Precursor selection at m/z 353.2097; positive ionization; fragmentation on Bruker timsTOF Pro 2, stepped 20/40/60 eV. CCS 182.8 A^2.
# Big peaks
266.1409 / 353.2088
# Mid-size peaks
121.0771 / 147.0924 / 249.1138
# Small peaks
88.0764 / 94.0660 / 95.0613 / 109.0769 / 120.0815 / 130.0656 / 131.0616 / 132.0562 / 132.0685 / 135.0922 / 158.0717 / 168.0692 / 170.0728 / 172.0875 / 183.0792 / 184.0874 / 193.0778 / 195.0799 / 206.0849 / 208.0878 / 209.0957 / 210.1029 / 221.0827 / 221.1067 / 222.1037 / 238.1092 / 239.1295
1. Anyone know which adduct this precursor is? [M+H]+
2. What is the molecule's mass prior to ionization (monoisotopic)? 352.2012
3. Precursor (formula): C19H25N6O+
4. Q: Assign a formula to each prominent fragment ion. 266.1409 C15H16N5+, 147.0924 C9H11N2+, 121.0771 C7H9N2+
5. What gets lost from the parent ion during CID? C4H9NO (morpholine) to 266.1409
6. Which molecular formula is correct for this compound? C19H24N6O
7. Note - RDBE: 11
8. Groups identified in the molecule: tertiary amine; aniline nitrogen; nitrile; pyridine; piperidine; morpholine; pyrazole
9. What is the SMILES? N#Cc1ncccc1N1CCCC(c2[nH]ncc2CN2CCOCC2)C1
10. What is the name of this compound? 3-(3-{4-[(morpholin-4-yl)methyl]-1H-pyrazol-5-yl}piperidin-1-yl)pyridine-2-carbonitrile
